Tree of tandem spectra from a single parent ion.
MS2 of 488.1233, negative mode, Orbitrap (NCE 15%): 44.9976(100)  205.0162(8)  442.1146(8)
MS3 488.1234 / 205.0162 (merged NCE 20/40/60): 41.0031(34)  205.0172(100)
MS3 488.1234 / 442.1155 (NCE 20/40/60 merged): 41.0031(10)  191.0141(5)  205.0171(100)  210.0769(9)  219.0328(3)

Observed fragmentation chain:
C23H23ClN3O7-, minus C13H17NO6 gives C10H6ClN2O-
C23H23ClN3O7-, minus CH2O2 gives C22H21ClN3O5-
Q: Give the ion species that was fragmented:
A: [M+HCOO]-
Q: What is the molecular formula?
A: C22H22ClN3O5
Q: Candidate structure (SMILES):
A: N(CCn1nc(-c2ccc(Cl)cc2)ccc1=O)C(=O)c1cc(OC)c(OC)c(OC)c1
